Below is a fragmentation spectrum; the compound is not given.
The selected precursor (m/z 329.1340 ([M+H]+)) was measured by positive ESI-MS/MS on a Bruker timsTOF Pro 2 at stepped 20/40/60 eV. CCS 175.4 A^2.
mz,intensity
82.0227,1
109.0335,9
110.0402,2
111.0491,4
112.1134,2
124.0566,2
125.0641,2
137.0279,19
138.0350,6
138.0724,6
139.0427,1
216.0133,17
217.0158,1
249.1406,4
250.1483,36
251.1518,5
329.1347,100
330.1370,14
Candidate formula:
C15H21FN2O3S
Predicted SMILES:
CC1CCCN(C(=O)c2ccc(F)c(NS(C)(=O)=O)c2)CC1
What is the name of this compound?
N-[2-fluoro-5-(4-methylazepane-1-carbonyl)phenyl]methanesulfonamide
